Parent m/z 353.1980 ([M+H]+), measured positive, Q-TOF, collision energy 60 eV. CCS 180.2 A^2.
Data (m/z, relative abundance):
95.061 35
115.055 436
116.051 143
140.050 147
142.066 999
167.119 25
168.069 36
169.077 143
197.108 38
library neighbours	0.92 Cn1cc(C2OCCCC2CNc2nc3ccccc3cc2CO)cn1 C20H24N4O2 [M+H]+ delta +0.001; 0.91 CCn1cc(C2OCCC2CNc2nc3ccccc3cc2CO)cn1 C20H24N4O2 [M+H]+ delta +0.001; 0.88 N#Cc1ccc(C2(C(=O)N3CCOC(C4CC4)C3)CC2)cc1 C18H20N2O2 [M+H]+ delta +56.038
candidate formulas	C13H24N10S (+0.3 ppm), C20H24N4O2 (+2.3 ppm), C16H30ClFN2O3 (-6.2 ppm); 40 CHNOPSFCl formulas within 10 ppm
formula	C20H24N4O2
precursor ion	C20H25N4O2+
fragments	142.066 C10H8N+; 140.050 C10H6N+; 116.051 C8H6N+
groups	alcohol, benzene ring, pyridine, pyrazole
smiles	Cn1nccc1C1OCCCC1CNc1nc2ccccc2cc1CO
name	[2-({[(2R,3S)-2-(1-methyl-1H-pyrazol-5-yl)oxan-3-yl]methyl}amino)quinolin-3-yl]methanol
